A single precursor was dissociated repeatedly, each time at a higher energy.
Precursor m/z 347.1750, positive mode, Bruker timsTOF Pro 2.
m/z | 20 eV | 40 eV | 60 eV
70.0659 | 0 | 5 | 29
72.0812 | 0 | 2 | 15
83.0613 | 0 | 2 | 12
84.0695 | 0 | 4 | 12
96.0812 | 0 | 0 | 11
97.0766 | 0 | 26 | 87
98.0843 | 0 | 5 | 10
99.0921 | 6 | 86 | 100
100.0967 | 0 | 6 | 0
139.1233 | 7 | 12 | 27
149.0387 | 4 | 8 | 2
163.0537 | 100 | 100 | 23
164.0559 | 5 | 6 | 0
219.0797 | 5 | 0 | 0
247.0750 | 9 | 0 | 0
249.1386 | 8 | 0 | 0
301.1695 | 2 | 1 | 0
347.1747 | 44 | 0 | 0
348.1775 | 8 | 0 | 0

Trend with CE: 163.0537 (C5H11N2O2S+) dominant early, 99.0921 (C5H11N2+) dominant late.
Question: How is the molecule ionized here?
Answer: [M+H]+
Question: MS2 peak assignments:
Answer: 163.0537 C5H11N2O2S+; 139.1233 C8H15N2+; 99.0921 C5H11N2+; 98.0843 C5H10N2+; 97.0766 C5H9N2+; 96.0812 C6H10N+; 84.0695 C4H8N2+; 83.0613 C4H7N2+
Question: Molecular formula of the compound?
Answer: C14H26N4O4S
Question: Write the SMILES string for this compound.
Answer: CN1CCN(S(=O)(=O)N2CCN(C(C(=O)O)C3CC3)CC2)CC1
Question: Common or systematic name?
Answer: 2-cyclopropyl-2-{4-[(4-methylpiperazin-1-yl)sulfonyl]piperazin-1-yl}acetic acid
